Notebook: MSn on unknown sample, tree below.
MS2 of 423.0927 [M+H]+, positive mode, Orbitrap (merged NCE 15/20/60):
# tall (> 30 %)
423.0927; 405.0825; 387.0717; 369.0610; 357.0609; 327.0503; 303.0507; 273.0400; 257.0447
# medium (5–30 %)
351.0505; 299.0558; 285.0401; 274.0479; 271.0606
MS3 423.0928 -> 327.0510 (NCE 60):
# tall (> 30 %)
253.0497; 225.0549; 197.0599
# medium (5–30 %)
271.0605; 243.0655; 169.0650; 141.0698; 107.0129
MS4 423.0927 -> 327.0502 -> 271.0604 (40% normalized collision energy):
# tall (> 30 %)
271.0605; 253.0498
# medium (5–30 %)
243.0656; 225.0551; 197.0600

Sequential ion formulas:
C19H19O11+ -(C2H8O4)-> C17H11O7+ -(C2O2)-> C15H11O5+
{"formula": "C19H18O11", "class": "Organoheterocyclic compounds > Benzopyrans > 1-benzopyrans", "smiles": "O=c1c2cc(O)c(O)cc2oc2cc(O)c(C3OC(CO)C(O)C(O)C3O)c(O)c12", "name": "Mangiferin"}
